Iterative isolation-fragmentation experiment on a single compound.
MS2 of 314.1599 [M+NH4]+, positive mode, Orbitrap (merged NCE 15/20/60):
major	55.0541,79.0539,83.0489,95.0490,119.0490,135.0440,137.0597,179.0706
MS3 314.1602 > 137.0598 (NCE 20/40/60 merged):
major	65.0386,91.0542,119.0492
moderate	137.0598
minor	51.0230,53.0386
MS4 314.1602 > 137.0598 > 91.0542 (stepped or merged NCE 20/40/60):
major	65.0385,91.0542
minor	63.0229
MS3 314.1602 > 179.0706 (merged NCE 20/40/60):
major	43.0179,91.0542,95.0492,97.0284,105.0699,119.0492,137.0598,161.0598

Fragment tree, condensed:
C15H24NO6+ -(C7H15NO4)-> C8H9O2+ -(CH2O2)-> C7H7+
C15H24NO6+ -(C5H13NO3)-> C10H11O3+
formula: C15H20O6
class: Pyranones and derivatives
smiles: CC=C(C)C(=O)OC1C=CC(=O)OC1C=CC(O)C(C)O
name: Phomopsolide B
